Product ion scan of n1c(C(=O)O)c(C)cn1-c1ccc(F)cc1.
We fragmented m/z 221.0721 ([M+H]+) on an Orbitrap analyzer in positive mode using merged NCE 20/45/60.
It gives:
221.072 100
203.062 33
122.040 20
148.056 16
146.040 14
123.035 13
135.048 11
113.040 10
54.034 10
164.051 9
155.060 6
160.043 5
